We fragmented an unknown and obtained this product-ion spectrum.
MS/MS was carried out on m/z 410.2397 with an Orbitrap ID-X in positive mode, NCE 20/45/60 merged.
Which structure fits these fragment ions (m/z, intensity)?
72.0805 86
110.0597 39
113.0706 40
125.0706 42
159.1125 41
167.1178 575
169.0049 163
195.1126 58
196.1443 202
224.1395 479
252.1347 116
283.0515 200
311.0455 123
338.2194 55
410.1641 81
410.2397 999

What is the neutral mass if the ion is [M+H]+? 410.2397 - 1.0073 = 409.2324 Da.
We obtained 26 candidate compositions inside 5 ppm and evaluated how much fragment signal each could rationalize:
C19H31N5O5 -0.2 ppm, 78%
C17H33F2N5O2S +0.3 ppm, 78%
C18H37FN3O2PS -1.0 ppm, 78%
Rather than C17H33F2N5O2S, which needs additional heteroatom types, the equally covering C19H31N5O5 is selected (-0.2 ppm, RDBE 7).
Sub-formulas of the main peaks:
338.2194 C16H28N5O3+, loss of C3H4O2
252.1347 C12H18N3O3+, loss of C7H14N2O2
224.1395 C11H18N3O2+, loss of C8H14N2O3
196.1443 C10H18N3O+, loss of C9H14N2O4
195.1126 C10H15N2O2+, loss of C9H17N3O3
167.1178 C9H15N2O+, loss of C10H17N3O4
159.1125 C7H15N2O2+, loss of C12H17N3O3
125.0706 C6H9N2O+, loss of C13H23N3O4
72.0805 C4H10N+, loss of C15H22N4O5
Putative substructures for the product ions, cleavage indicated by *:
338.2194 *N1CCN(C(=O)CN2C(=O)NC3(CCN(CCC)CC3)C2=O)CC1
252.1347 *C(=O)CN1C(=O)NC2(CCN(CCC)CC2)C1=O
224.1395 *CN1C(=O)NC2(CCN(CCC)CC2)C1=O
195.1126 *C(=O)NC1(C(*)=O)CCN(CCC)CC1
The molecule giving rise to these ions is O=C(CN1C(=O)NC2(CCN(CCC)CC2)C1=O)N1CCN(C(=O)OCC)CC1 (C19H31N5O5).
